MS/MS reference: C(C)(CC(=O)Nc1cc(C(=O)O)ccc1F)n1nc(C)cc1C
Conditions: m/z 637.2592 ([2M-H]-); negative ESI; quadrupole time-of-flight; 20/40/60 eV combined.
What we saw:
mz 318.1256 intensity 1.00 (C16H17FN3O3-)
mz 202.0515 intensity 0.03 (C11H8NO3-)
mz 178.0677 intensity 0.04 (C10H9FNO-)
mz 95.0616 intensity 0.18 (C5H7N2-)
CCS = 250.7
